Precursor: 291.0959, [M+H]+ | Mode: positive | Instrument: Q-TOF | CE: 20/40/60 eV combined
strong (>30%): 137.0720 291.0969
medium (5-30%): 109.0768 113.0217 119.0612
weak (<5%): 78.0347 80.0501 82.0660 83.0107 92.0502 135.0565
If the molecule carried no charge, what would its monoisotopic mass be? 290.0878
The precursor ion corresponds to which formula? C12H14F3N2O3+
Which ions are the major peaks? 113.0217 C3H4F3O+; 82.0660 C5H8N+
The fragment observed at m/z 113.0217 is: C3H4F3O+
The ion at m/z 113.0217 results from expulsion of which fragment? C9H10N2O2
Which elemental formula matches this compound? C12H13F3N2O3
Hydrogen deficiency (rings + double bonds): 6
Which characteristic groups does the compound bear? amide, pyridine, trifluoromethyl
Give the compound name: 1-{1H,2H,3H-pyrido[2,3-b][1,4]oxazin-1-yl}-3-(2,2,2-trifluoroethoxy)propan-1-one
Suggested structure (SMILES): FC(F)(F)COCCC(=O)N1CCOc2ncccc21
